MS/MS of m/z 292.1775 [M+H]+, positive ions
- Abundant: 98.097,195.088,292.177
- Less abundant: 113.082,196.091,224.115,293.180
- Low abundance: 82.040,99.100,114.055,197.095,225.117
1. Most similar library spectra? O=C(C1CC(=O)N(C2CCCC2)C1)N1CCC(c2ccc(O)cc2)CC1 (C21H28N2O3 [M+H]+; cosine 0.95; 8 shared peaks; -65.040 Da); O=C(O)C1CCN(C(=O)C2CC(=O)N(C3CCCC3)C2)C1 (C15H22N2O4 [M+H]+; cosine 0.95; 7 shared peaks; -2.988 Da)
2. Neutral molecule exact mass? 291.1695
3. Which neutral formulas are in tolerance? C11H22FN5O3 (-1.5 ppm), C14H21N5O2 (+2.4 ppm), C9H22ClN9 (+5.3 ppm), C13H25NO6 (+7.0 ppm), C11H25N5O2S (-9.2 ppm); 9 CHNOPSFCl formulas within 10 ppm
4. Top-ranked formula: C14H21N5O2
5. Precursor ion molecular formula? C14H22N5O2+
6. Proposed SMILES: CN(Cc1nnc[nH]1)C(=O)C1CC(=O)N(C2CCCC2)C1
7. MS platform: Bruker timsTOF Pro 2
8. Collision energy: 20 eV
9. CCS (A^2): 168.0
